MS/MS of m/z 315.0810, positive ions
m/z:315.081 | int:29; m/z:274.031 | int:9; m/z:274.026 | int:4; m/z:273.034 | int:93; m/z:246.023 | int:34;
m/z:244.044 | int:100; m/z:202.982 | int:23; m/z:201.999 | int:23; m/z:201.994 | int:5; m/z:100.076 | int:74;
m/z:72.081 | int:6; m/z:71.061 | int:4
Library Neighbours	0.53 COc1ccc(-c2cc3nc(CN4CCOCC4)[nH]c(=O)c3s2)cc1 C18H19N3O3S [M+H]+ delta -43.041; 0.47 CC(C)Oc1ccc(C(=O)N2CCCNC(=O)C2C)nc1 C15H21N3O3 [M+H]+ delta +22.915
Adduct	[M+H-CH3OH]+
Formula	C14H19FN2O5S
Fragments	273.034 C10H10FN2O4S+; 246.023 C9H9FNO4S+; 244.044 C10H11FNO3S+; 202.982 C7H4FO4S+; 100.076 C5H10NO+
Smiles	COC(=O)c1ccc(F)cc1S(=O)(=O)N(C)CC(=O)NC(C)C
Name	methyl 4-fluoro-2-[methyl({[(propan-2-yl)carbamoyl]methyl})sulfamoyl]benzoate
Instrument	Bruker timsTOF Pro 2
Collision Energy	20 eV
Ccs	163.6
